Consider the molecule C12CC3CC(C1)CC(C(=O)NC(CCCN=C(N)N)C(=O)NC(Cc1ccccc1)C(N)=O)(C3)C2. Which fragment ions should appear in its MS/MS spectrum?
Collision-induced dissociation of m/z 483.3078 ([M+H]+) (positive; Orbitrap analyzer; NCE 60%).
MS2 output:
  peak_mz intensity
===================
  67.0541         5
  70.0650        40
  72.0806        11
  93.0698         4
  97.0759         6
 112.0868        29
 114.1025        22
 115.0866         8
 120.0807        23
 130.0975         8
 135.1168       100
 180.1386        10
